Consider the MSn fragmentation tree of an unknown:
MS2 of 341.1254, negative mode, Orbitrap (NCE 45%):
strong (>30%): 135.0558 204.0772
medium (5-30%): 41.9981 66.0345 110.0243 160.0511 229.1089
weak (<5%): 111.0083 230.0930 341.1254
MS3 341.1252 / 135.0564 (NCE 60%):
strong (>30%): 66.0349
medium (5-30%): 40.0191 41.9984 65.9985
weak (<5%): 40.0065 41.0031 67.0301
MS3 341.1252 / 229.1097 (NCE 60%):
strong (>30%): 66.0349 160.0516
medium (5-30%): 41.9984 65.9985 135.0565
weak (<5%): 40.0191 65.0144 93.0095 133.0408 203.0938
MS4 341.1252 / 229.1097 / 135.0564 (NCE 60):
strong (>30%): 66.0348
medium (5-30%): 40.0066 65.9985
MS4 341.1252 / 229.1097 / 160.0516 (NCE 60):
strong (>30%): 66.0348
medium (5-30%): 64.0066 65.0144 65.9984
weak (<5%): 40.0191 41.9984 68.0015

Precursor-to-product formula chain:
C17H17N4O4-, minus C10H10N2O3 gives C7H7N2O-
C17H17N4O4-, minus C5H4O3 gives C12H13N4O-, minus C5H6N2 gives C7H7N2O-
C17H17N4O4-, minus C5H4O3 gives C12H13N4O-, minus C4H7N gives C8H6N3O-
ADDUCT	[M-H]-
FORMULA	C17H18N4O4
SMILES	O=C(c1ccoc1)N1CCN(C(=O)c2cc(=O)[nH]c(C3CC3)n2)CC1
